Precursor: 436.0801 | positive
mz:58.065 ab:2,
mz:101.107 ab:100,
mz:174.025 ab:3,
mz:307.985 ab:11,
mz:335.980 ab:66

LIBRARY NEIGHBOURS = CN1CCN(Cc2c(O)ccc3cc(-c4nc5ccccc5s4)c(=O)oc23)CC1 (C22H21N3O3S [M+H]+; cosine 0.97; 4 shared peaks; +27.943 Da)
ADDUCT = [M+H]+
NEUTRAL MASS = 435.0728
FORMULA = C18H22BrN5OS
SMILES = CCc1nc2sc(C(c3cccc(Br)c3)N3CCN(C)CC3)c(O)n2n1
INSTRUMENT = Orbitrap ID-X
COLLISION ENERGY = NCE 30%
